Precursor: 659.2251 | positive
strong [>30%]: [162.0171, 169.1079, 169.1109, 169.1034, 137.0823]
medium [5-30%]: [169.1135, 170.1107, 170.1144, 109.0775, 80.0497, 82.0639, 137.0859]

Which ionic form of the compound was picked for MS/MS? [2M+H]+
Best-fit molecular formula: C13H14F3N5O2
So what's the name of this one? 4-[(3S,4S)-4-methoxy-1-[5-(trifluoromethyl)-1H-pyrrole-3-carbonyl]pyrrolidin-3-yl]-1H-1,2,3-triazole
Can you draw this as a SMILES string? COC1CN(C(=O)c2c[nH]c(C(F)(F)F)c2)CC1c1c[nH]nn1
Instrument: Bruker timsTOF Pro 2
Collision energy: 60 eV
CCS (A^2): 235.9
